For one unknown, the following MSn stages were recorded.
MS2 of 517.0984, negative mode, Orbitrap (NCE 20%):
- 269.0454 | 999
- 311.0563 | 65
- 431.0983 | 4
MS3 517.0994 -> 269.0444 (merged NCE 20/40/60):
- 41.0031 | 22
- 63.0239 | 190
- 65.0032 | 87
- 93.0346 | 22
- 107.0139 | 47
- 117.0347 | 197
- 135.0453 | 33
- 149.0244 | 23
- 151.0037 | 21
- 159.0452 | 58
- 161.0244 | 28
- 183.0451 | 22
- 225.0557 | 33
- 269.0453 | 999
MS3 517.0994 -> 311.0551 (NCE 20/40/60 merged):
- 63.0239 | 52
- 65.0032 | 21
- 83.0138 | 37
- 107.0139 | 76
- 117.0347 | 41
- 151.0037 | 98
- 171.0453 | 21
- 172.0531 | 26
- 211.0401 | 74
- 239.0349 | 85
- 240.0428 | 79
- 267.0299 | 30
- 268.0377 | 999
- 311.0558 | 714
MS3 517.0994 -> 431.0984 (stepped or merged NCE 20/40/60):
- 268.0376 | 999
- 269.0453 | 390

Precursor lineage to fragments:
C24H21O13- -(C9H12O8)-> C15H9O5-
C24H21O13- -(C7H10O7)-> C17H11O6-
C24H21O13- -(C3H2O3)-> C21H19O10-
1. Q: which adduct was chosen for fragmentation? [M-H]-
2. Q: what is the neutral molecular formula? C24H22O13
3. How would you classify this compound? Phenylpropanoids and polyketides / Flavonoids
4. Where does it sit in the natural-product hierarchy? Shikimates and Phenylpropanoids / Flavonoids
5. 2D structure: O=C(O)CC(=O)OCC1OC(Oc2cc(O)c3c(=O)cc(-c4ccc(O)cc4)oc3c2)C(O)C(O)C1O
6. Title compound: 6''-Malonylcosmosiin
